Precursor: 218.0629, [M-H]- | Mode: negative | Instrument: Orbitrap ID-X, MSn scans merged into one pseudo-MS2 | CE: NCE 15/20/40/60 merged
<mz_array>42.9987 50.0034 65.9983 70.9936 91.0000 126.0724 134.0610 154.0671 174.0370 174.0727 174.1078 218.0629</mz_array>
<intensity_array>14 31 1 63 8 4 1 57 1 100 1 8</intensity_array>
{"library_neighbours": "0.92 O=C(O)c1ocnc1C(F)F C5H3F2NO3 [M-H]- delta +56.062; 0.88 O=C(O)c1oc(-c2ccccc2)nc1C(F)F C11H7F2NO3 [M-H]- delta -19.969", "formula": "C9H11F2NO3", "fragments": "154.0671 C8H9FNO-; 126.0724 C7H9FN-", "groups": "carboxylic acid", "smiles": "CC(C)(C)c1nc(C(F)F)c(C(=O)O)o1"}
